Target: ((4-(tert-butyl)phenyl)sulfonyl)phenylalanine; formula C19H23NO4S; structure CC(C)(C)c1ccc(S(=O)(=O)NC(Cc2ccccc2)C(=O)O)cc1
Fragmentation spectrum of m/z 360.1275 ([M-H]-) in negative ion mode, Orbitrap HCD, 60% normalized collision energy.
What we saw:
<pre>
[63.9618, 100] O2S-
[72.0084, 6] C2H2NO2-
[79.9804, 3] H2NO2S-
[132.0809, 4] C9H10N-
[148.1120, 22]
[149.0960, 17]
[197.0628, 99] C10H13O2S-
[212.0736, 56] C10H14NO2S-
</pre>
